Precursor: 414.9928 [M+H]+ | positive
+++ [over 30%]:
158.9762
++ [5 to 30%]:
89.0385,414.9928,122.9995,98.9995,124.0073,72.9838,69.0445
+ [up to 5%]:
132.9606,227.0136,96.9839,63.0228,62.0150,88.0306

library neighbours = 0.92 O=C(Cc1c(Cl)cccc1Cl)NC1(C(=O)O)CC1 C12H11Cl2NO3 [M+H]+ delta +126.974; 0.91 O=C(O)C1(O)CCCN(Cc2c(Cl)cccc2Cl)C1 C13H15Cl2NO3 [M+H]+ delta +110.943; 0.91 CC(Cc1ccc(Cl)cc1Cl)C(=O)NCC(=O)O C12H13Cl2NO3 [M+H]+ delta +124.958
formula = C18H14Cl4N2O
fragments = 158.9762 C7H5Cl2+, 122.9995 C7H4Cl+, 89.0385 C7H5+
smiles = Clc1ccc(C(Cn2ccnc2)OCc2ccc(Cl)cc2Cl)c(Cl)c1
name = Miconazole
instrument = Orbitrap ID-X, MSn scans merged into one pseudo-MS2
collision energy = merged NCE 20/40/45/60
